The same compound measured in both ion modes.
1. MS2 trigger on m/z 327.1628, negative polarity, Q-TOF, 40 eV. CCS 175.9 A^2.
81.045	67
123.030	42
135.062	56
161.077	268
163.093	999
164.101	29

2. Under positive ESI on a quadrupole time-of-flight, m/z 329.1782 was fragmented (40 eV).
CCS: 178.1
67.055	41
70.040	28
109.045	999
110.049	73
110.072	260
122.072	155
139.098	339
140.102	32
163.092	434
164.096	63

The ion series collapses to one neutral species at 328.1701 from 327.1628 as [M-H]-, 328.1709 from 329.1782 as [M+H]+.
- Chemical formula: C18H21FN4O
- Which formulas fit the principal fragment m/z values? from the [M+H]+ precursor, 163.092 C11H12F+; 139.098 C6H11N4+; 110.072 C5H8N3+; 109.045 C7H6F+; 67.055 C5H7+
- Record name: N-[(4-cyclopropyl-4H-1,2,4-triazol-3-yl)methyl]-1-(3-fluorophenyl)cyclopentane-1-carboxamide
- Which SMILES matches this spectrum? O=C(NCc1nncn1C1CC1)C1(c2cccc(F)c2)CCCC1
